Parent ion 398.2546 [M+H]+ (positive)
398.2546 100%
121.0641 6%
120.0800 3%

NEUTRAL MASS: 397.2478
FORMULA: C22H31N5O2
RDBE: 10
GROUPS: amide; methoxy; benzene ring; piperidine; pyrimidine
SMILES: CCNc1cc(N2CCC(CCC(=O)NCc3ccc(OC)cc3)CC2)ncn1
NAME: 3-{1-[6-(ETHYLAMINO)PYRIMIDIN-4-YL]PIPERIDIN-4-YL}-N-[(4-METHOXYPHENYL)METHYL]PROPANAMIDE
INSTRUMENT: Orbitrap ID-X
COLLISION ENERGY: 20% (normalized)
